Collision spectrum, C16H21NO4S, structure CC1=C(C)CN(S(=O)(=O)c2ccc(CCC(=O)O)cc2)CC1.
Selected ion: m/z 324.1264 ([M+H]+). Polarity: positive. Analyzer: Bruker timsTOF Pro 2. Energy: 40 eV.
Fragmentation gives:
213.022	142	C9H9O4S+
159.056	34
149.060	667	C9H9O2+
131.050	220	C9H7O+
121.065	87	C8H9O+
107.050	999
103.055	410	C8H7+
93.071	55	C7H9+
91.055	26	C7H7+
79.055	47	C6H7+
77.039	81	C6H5+
Collision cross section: 175.1
